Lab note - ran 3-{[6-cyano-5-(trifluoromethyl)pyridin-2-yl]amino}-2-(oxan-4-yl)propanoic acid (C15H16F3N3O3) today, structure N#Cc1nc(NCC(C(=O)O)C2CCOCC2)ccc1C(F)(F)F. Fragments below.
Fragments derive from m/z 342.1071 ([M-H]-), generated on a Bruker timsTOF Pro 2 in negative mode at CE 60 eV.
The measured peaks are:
data <- data.frame(mz = c(94.010, 114.016, 119.005, 126.010, 139.012, 146.016, 166.023, 186.029),
  y = c(24, 23, 57, 48, 21, 23, 29, 100),
  assignment = c(NA, NA, NA, NA, "C6HF2N2-", "C7HFN3-", "C7H2F2N3-", "C7H3F3N3-"))
CCS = 177.9
